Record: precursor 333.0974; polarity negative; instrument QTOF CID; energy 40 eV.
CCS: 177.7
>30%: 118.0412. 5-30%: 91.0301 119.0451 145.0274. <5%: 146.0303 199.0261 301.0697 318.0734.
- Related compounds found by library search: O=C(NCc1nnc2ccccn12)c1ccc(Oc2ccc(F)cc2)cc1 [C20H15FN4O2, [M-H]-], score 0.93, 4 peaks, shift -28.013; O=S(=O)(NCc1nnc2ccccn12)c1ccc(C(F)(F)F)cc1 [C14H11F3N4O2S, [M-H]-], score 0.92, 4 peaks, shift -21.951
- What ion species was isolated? [M-H]-
- Mass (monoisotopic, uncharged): 334.1041
- what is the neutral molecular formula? C16H13F3N4O
- What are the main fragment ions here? 145.0274 C7H4F3-, 118.0412 C6H4N3-
- Key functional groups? amide, benzene ring, pyridine, trifluoromethyl
- Elucidated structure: CC(NC(=O)c1ccc2nncn2c1)c1cccc(C(F)(F)F)c1
